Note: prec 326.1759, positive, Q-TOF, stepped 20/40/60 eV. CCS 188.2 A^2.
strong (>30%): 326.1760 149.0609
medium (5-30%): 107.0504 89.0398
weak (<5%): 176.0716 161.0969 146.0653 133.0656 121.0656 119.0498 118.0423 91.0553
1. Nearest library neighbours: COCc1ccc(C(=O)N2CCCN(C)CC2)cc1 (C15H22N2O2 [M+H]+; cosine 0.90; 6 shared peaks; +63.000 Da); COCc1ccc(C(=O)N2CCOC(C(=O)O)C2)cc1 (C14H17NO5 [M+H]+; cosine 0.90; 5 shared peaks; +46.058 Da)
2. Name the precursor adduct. [M+H]+
3. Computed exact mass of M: 325.1678
4. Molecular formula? C20H23NO3
5. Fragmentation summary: 149.0609 C9H9O2+; 107.0504 C7H7O+; 89.0398 C7H5+
6. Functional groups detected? amide; phenol; methoxy; benzene ring; piperidine
7. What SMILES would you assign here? COCc1ccc(C(=O)N2CCC(c3ccc(O)cc3)CC2)cc1
